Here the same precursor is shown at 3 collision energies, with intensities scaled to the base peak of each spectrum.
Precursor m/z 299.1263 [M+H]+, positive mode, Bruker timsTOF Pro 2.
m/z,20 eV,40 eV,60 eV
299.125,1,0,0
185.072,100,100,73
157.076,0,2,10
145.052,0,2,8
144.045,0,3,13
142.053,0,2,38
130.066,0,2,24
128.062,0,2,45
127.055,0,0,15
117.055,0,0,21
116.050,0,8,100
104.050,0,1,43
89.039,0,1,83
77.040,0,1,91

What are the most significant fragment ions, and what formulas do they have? 185.072 C11H9N2O+; 157.076 C10H9N2+; 142.053 C9H6N2+; 77.040 C6H5+. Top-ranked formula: C14H14N6O2. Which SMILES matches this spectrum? COc1nc(NC(=O)c2cn(-c3ccccc3)nc2C)n[nH]1.
